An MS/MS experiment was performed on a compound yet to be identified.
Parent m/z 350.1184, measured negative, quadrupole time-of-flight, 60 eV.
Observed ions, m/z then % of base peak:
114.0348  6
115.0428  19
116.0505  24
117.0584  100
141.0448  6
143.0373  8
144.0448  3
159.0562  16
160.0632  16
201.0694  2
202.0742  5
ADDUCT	[M-H]-
FORMULA	C16H21N3O4S
SMILES	CC1CCN(S(=O)(=O)Nc2ccc(C3CC(=O)NC(=O)C3)cc2)C1
NAME	N-[4-(2,6-dioxopiperidin-4-yl)phenyl]-3-methylpyrrolidine-1-sulfonamide
